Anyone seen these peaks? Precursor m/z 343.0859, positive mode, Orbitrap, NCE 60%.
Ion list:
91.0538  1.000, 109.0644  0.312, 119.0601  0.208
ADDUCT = [M+H]+
NEUTRAL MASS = 342.0787
FORMULA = C16H14N4O3S
GROUPS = amide, sulfonamide, benzene ring
SMILES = Cc1ccc(S(=O)(=O)NC(=O)c2cnn(-c3ccccc3)n2)cc1
